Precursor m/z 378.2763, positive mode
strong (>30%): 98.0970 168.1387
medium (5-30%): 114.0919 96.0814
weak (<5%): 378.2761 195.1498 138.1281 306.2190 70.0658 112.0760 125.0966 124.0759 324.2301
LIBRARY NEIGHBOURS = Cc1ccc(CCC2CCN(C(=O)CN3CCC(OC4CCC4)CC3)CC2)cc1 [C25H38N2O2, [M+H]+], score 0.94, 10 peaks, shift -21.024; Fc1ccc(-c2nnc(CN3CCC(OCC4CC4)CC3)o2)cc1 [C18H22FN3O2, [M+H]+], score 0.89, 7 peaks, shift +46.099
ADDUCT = [M+H]+
CANDIDATE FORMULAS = C14H35N9OS (+1.3 ppm), C21H35N3O3 (+3.1 ppm), C18H37ClFN5 (-8.3 ppm); 17 CHNOPSFCl formulas within 10 ppm
FORMULA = C21H35N3O3
SMILES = O=C(CN1CCC(OCC2CC2)CC1)N1CCC(C(=O)N2CCCC2)CC1
INSTRUMENT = Bruker timsTOF Pro 2
COLLISION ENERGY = 40 eV
CCS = 198.8
